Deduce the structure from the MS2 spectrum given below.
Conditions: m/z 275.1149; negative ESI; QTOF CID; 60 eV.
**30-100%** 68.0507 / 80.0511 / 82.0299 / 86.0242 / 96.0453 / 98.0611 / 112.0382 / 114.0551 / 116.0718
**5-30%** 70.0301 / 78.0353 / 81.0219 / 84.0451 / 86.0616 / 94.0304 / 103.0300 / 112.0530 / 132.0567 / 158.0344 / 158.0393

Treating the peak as [M-H]- leaves a neutral of 275.1149 + 1.0073 = 276.1222 Da.
formula_candidates=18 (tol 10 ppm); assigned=C13H16N4O3; error=-0.2 ppm; rdbe=8
Sub-formulas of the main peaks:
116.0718 C5H10NO2-, loss of C8H5N3O
114.0551 C5H8NO2-, loss of C8H7N3O
96.0453 C5H6NO-, loss of C8H9N3O2
86.0242 C3H4NO2-, loss of C10H11N3O
80.0511 C5H6N-, loss of C8H9N3O3
These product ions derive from O=C(Nc1cnn2ccccc12)N1CC(O)CC1CO, molecular formula C13H16N4O3.
